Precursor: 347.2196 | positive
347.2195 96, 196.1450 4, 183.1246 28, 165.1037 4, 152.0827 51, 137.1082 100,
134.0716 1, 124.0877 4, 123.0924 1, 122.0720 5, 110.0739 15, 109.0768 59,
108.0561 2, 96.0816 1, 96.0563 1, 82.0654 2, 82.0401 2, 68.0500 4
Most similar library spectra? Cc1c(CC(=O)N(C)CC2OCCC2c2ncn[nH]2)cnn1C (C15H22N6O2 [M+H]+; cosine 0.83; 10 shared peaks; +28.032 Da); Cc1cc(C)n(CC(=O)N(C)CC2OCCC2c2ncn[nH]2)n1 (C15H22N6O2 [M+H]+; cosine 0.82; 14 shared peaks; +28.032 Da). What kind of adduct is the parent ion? [M+H]+. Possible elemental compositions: C17H26N6O2 (+1.7 ppm), C17H34N2OS2 (+3.1 ppm), C14H30ClF3N4 (+3.5 ppm); 29 CHNOPSFCl formulas within 10 ppm. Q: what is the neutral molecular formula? C17H26N6O2. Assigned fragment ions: 183.1246 C8H15N4O+; 165.1037 C9H13N2O+; 152.0827 C7H10N3O+; 137.1082 C8H13N2+; 124.0877 C6H10N3+; 122.0720 C6H8N3+; 110.0739 C5H8N3+; 109.0768 C6H9N2+. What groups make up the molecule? amide; pyrazole. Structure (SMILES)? c1(CC(=O)N(C)CC2OCCC2c2ncn[nH]2)c(C)nn(CC)c1C. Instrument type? Bruker timsTOF Pro 2. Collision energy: 20/40/60 eV combined. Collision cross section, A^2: 187.2.
